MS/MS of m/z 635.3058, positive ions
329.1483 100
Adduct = [2M+Na]+
Neutral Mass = 306.1580
Formula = C16H22N2O4
Precursor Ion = C32H44N4NaO8+
Instrument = Bruker timsTOF Pro 2
Collision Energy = 20 eV
Ccs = 236.6
